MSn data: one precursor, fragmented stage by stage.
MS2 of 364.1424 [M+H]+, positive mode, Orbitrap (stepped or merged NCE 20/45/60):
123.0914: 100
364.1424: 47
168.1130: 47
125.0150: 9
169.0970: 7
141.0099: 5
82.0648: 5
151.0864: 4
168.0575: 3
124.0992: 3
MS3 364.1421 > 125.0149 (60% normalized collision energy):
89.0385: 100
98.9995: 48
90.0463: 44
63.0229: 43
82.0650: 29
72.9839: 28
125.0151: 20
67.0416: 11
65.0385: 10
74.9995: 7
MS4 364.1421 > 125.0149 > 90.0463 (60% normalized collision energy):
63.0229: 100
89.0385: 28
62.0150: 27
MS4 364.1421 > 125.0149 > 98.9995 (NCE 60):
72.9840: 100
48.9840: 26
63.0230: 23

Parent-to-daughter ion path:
C18H23ClN3O3+ -(C11H17N3O3)-> C7H6Cl+ -(Cl)-> C7H6+
C18H23ClN3O3+ -(C11H17N3O3)-> C7H6Cl+ -(C2H2)-> C5H4Cl+
Formula: C18H22ClN3O3
Smiles: CCC(NC(=O)Cc1c(C)nn(C)c1C)(C(=O)O)c1ccc(Cl)cc1
